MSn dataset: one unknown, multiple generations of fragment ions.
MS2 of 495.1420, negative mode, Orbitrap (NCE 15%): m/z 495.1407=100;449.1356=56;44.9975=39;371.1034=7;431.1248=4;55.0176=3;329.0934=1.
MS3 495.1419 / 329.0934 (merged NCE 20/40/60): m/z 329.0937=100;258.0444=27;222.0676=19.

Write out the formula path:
C24H28ClO9-, minus C5H10O6 gives C19H18ClO3-
Q: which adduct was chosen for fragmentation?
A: [M+HCOO]-
Q: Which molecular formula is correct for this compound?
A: C23H27ClO7
Q: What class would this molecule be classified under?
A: Carbohydrates and carbohydrate conjugates
Q: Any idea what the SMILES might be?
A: OCC1OC(c2ccc(Cl)c(Cc3ccc(OC4CCOC4)cc3)c2)C(O)C(O)C1O
Q: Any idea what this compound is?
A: Empagliflozin
